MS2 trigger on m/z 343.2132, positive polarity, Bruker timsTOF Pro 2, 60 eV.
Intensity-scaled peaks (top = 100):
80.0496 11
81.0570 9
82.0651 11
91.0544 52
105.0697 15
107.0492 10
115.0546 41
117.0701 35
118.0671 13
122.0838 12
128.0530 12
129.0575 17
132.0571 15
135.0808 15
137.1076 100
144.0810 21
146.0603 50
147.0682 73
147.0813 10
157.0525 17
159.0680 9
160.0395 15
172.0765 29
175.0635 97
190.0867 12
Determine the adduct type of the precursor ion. [M+H]+. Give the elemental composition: C19H26N4O2. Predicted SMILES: COc1cccc2c1CCN(C(=O)NCCc1c(C)nn(C)c1C)C2.
